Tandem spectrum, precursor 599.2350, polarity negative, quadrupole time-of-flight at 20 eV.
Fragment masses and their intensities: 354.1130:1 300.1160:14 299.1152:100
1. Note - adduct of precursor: [2M-H]-
2. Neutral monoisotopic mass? 300.1222
3. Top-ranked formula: C15H16N4O3
